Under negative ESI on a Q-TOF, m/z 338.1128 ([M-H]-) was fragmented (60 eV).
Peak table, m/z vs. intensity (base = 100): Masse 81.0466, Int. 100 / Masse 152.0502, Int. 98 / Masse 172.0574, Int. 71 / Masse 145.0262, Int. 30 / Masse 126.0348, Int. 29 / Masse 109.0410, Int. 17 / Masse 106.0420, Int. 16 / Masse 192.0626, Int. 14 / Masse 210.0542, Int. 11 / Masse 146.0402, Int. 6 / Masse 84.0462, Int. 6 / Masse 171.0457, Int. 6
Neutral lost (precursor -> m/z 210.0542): C5H8N2O2
Give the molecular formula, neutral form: C16H16F3N3O2
Molecular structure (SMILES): Cc1[nH]ncc1C(=O)N1CC(O)CC1c1cccc(C(F)(F)F)c1
